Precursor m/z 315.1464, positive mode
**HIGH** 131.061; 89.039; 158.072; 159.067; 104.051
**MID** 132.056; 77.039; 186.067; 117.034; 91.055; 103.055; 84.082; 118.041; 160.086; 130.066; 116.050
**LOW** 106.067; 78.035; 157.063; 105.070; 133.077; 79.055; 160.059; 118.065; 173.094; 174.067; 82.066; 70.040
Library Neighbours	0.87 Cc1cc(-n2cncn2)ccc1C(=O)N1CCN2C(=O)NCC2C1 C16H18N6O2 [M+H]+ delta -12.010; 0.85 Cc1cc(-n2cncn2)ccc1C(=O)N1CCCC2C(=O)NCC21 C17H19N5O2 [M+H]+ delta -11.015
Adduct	[M+H]+
Candidate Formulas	C13H27FO3S2 (+1.8 ppm), C16H18N4O3 (+3.9 ppm), C12H23FO8 (+4.5 ppm), C12H22F3N2O2P (+6.4 ppm); 40 CHNOPSFCl formulas within 10 ppm
Formula	C16H18N4O3
Smiles	Cc1cc(-n2cncn2)ccc1C(=O)N1CCCC(C(=O)O)C1
Name	1-[2-methyl-4-(1H-1,2,4-triazol-1-yl)benzoyl]piperidine-3-carboxylic acid
Instrument	Bruker timsTOF Pro 2
Collision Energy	60 eV
Ccs	184.2
